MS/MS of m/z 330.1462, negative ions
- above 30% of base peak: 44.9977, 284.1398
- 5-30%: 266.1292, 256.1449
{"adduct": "[M+HCOO]-", "formula": "C16H19N3O2", "fragments": "284.1398 C16H18N3O2-, 266.1292 C16H16N3O-, 256.1449 C15H18N3O-", "rdbe": "9", "smiles": "CCc1nn(C)cc1C(=O)NC1c2ccccc2CC1O", "instrument": "Orbitrap ID-X", "collision_energy": "NCE 20"}
